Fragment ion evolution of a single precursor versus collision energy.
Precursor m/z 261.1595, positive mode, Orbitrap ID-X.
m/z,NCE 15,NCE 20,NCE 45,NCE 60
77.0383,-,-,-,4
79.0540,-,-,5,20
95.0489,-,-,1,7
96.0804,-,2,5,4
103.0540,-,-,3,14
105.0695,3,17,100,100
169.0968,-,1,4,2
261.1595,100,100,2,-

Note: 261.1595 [C15H21N2O2+] is the top peak at low CE, replaced by 105.0695 [C8H9+] once the energy is high.
adduct	[M+H]+
fragments	105.0695 C8H9+; 103.0540 C8H7+; 79.0540 C6H7+
formula	C15H20N2O2
class	Organoheterocyclic compounds > Azaspirodecane derivatives
smiles	O=C1NCC2(CCN(CCc3ccccc3)CC2)O1
name	fenspiride
